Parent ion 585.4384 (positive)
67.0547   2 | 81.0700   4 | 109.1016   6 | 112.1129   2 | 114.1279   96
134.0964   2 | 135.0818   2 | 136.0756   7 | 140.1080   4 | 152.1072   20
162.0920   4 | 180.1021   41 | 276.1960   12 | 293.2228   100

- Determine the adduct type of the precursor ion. [2M+H]+
- Calc. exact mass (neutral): 292.2151
- Give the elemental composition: C17H28N2O2
- Formula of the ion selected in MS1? C34H57N4O4+
- 2D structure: C1CCCCN(C(=O)C2CC(=O)NC3CCCCC32)CC1
- Instrument: Bruker timsTOF Pro 2
- CE: 60 eV
- CCS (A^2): 246.7
